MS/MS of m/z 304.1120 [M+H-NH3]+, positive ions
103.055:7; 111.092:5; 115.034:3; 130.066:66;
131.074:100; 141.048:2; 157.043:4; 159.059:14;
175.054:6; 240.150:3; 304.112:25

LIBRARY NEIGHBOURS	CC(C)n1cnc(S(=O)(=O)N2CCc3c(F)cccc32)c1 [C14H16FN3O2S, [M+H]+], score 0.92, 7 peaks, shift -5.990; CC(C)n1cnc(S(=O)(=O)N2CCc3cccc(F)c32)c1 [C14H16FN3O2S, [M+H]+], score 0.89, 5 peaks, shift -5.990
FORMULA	C15H20N4O2S
FRAGMENTS	157.043 C6H9N2OS+; 131.074 C9H9N+; 130.066 C9H8N+; 111.092 C6H11N2+; 103.055 C8H7+
RDBE	8
SMILES	c1ccc2c(c1)C(N)C(NS(=O)(=O)c1cn(CC)c(C)n1)C2
NAME	N-[(1R,2R)-1-amino-2,3-dihydro-1H-inden-2-yl]-1-ethyl-2-methyl-1H-imidazole-4-sulfonamide
INSTRUMENT	Bruker timsTOF Pro 2
COLLISION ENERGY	20/40/60 eV combined
CCS	166.5
